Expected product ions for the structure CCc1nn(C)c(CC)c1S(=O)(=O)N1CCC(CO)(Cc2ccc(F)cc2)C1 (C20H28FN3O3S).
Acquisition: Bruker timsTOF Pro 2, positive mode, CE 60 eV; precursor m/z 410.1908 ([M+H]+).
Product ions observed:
Ion m/z;Height
70.066;16
109.045;41
109.077;20
122.084;13
123.092;13
135.093;13
137.108;100
153.103;13
Collision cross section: 187.3
